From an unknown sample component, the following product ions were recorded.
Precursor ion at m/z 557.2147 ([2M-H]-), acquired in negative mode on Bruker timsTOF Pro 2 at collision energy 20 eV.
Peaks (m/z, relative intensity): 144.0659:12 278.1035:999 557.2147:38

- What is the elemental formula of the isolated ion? C28H33N2O10-
- m/z 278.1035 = C14H16NO5-
- Which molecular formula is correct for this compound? C14H17NO5
- How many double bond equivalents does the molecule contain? 7
- SMILES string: O=C(Cc1ccc(O)cc1)N1CCC(O)(C(=O)O)CC1
